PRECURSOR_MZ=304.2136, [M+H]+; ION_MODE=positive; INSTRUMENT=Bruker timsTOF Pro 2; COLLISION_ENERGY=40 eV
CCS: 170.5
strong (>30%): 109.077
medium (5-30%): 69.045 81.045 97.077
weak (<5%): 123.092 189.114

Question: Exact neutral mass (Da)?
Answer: 303.2059
Question: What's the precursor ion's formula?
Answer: C16H26N5O+
Question: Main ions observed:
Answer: 109.077 C6H9N2+, 97.077 C5H9N2+, 81.045 C4H5N2+, 69.045 C3H5N2+
Question: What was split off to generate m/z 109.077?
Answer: C10H17N3O
Question: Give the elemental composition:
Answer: C16H25N5O
Question: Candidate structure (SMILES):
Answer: CCn1cncc1CNC1CCOC1c1ccnn1C(C)C
